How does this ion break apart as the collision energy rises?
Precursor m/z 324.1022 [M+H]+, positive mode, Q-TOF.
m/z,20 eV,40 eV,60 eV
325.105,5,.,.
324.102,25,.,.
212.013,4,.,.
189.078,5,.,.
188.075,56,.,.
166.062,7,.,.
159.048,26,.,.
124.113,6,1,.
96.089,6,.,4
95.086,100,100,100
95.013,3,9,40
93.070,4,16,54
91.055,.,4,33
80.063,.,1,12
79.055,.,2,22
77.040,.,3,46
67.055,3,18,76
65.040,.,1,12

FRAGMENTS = 188.075 C8H14NO2S+; 159.048 C7H11O2S+; 95.086 C7H11+; 93.070 C7H9+; 80.063 C6H8+; 79.055 C6H7+; 67.055 C5H7+; 65.040 C5H5+
FORMULA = C14H17N3O4S
SMILES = O=S(=O)(NCc1noc(-c2ccco2)n1)C1C2CCCCC21
